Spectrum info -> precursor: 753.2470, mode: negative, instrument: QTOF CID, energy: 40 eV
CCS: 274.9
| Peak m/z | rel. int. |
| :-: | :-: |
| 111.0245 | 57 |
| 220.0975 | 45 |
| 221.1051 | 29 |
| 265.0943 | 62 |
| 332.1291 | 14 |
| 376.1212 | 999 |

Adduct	[2M-H]-
Neutral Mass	377.1275
Formula	C19H20FNO6
Groups	carboxylic acid, amide, benzene ring, furan, aryl fluoride
Smiles	O=C(NC(C(=O)O)C1CCCOC1)c1ccc(COc2ccc(F)cc2)o1
